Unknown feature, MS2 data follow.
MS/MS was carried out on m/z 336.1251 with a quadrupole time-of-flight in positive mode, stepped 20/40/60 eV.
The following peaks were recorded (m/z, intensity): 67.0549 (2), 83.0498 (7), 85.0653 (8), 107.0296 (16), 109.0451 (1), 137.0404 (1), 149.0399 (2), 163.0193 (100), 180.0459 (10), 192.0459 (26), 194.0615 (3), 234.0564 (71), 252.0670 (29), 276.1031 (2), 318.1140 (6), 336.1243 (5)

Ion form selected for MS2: [M+H]+. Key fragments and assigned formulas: 252.0670 C12H11FNO4+, 234.0564 C12H9FNO3+, 192.0459 C10H7FNO2+, 180.0459 C9H7FNO2+, 163.0193 C9H4FO2+, 107.0296 C7H4F+, 85.0653 C5H9O+, 83.0498 C5H7O+. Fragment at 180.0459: C9H7FNO2+. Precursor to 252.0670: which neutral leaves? C5H8O. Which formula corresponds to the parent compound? C17H18FNO5. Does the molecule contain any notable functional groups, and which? carboxylic acid, amide, benzene ring, furan, aryl fluoride. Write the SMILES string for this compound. O=C(O)CCN(C(=O)c1cc2cc(F)ccc2o1)C1CCOCC1.
